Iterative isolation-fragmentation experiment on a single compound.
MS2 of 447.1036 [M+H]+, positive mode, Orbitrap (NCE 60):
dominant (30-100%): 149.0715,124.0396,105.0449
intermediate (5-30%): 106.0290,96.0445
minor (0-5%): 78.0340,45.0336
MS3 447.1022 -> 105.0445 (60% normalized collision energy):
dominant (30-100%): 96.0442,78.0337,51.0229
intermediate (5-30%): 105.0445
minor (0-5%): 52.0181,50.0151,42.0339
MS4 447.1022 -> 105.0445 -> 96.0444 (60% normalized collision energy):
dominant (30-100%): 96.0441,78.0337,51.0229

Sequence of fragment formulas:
C20H24BrN4O3+ -(C14H19BrN2O3)-> C6H5N2+
FORMULA	C20H23BrN4O3
SMILES	O=C(NCCN1CCN(C(=O)COc2ccc(Br)cc2)CC1)c1ccccn1
